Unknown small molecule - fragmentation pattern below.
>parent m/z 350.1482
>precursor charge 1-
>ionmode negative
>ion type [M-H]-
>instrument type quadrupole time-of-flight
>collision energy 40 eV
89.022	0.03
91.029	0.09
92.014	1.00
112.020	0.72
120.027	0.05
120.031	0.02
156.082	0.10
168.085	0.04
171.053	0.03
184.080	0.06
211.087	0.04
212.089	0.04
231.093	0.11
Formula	C18H20F3N3O
Smiles	O=C(NCc1ccc[nH]1)C1CN(Cc2ccccc2)CC1C(F)(F)F
